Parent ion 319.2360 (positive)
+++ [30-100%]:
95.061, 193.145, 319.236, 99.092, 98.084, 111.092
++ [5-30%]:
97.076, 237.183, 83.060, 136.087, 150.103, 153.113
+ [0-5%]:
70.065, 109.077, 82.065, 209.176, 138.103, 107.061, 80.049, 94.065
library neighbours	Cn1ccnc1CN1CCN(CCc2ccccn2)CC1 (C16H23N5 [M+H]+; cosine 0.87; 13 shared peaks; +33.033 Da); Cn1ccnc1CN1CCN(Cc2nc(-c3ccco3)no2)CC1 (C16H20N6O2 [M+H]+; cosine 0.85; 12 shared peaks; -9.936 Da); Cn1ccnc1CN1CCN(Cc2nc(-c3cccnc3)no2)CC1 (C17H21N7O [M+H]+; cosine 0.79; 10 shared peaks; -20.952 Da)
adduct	[M+H]+
formula	C15H26N8
fragments	237.183 C11H21N6+, 193.145 C10H17N4+, 111.092 C6H11N2+, 99.092 C5H11N2+, 98.084 C5H10N2+, 97.076 C5H9N2+, 95.061 C5H7N2+, 83.060 C4H7N2+
smiles	n1nnc(CN2CCN(Cc3nccn3C)CC2)n1CCCC
instrument	Bruker timsTOF Pro 2
collision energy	stepped 20/40/60 eV
ccs	176.0
